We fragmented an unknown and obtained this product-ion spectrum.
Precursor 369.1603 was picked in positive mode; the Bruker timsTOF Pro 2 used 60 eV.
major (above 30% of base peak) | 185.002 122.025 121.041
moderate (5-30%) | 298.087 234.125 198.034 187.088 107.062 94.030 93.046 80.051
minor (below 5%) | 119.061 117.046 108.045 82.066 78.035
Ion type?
[M+H]+
Q: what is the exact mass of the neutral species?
368.1518
Give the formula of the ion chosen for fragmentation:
C16H25N4O4S+
Assign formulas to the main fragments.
185.002 C6H5N2O3S+; 121.041 C6H5N2O+; 107.062 C6H7N2+; 94.030 C5H4NO+; 93.046 C5H5N2+
Which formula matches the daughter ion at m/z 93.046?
C5H5N2+
Which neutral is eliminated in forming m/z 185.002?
C10H20N2O
Which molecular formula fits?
C16H24N4O4S
What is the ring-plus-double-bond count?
7
Functional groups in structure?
amide, methoxy, tertiary amine, sulfonamide, pyridine, pyrrolidine
Elucidated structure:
C(C1CC(OC)CN1C(=O)c1ccc(S(N)(=O)=O)nc1)N1CCCC1
Proper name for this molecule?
5-[(2S,4S)-4-methoxy-2-[(pyrrolidin-1-yl)methyl]pyrrolidine-1-carbonyl]pyridine-2-sulfonamide
